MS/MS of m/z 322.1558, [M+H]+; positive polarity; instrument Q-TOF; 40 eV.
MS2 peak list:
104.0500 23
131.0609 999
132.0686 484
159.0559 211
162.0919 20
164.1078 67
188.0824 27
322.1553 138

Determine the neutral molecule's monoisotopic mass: 321.1477. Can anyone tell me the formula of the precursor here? C19H20N3O2+. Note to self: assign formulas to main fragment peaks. 159.0559 C9H7N2O+, 132.0686 C8H8N2+, 131.0609 C8H7N2+. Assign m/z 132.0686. C8H8N2+. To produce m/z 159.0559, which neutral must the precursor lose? C10H13NO. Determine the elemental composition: C19H19N3O2. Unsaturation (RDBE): 12. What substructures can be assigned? amide, benzene ring, pyridine. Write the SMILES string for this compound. Cc1ccc2c(c1)N(C(=O)Cc1c[nH]c3ncccc13)CC(C)O2.
